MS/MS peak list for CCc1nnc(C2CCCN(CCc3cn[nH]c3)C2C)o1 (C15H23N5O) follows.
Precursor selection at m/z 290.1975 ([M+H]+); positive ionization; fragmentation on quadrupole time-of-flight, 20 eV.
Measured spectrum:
strong (>30%): 196.1452 [C10H18N3O+] 290.1983 [C15H24N5O+]
medium (5-30%): 153.1032 [C8H13N2O+] 95.0607 [C5H7N2+]
Collision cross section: 173.2
